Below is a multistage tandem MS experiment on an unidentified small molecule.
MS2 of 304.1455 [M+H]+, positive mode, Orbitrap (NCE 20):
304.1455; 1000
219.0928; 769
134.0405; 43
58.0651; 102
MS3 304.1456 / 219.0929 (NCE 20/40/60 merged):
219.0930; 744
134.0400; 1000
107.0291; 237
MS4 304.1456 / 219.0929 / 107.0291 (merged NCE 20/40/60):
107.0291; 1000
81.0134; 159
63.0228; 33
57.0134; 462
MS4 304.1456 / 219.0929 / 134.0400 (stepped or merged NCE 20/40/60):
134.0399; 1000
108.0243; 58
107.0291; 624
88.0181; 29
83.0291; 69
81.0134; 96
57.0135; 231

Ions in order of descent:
C16H19FN3O2+, minus C4H7NO gives C12H12FN2O+, minus C5H8N2O gives C7H4F+
C16H19FN3O2+, minus C4H7NO gives C12H12FN2O+, minus C4H7NO gives C8H5FN+
1. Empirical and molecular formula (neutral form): C16H18FN3O2
2. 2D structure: N#Cc1ccc(CN2CCOC(C(=O)NC3CC3)C2)c(F)c1
3. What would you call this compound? 4-[(4-cyano-2-fluorophenyl)methyl]-N-cyclopropylmorpholine-2-carboxamide
